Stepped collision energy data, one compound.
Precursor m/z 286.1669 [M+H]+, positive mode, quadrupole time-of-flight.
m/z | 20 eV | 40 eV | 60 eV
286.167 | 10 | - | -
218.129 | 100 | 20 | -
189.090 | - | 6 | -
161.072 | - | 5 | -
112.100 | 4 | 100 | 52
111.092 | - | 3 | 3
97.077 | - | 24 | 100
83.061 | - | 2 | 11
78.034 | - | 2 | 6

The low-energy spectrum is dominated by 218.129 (C12H16N3O+), the high-energy spectrum by 97.077 (C5H9N2+).
{"fragments": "218.129 C12H16N3O+; 112.100 C6H12N2+; 97.077 C5H9N2+; 83.061 C4H7N2+", "formula": "C15H19N5O", "smiles": "n1ccccc1C(=O)N1CCN(CC)C(c2ncc[nH]2)C1"}
